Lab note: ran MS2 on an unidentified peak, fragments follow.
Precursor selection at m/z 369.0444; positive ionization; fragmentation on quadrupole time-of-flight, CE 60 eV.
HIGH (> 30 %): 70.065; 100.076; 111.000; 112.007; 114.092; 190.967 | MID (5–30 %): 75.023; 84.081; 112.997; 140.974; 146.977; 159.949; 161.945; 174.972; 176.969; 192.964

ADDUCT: [M+H]+
FORMULA: C13H18Cl2N2O4S
SMILES: COc1cc(Cl)c(S(=O)(=O)NCCN2CCOCC2)cc1Cl
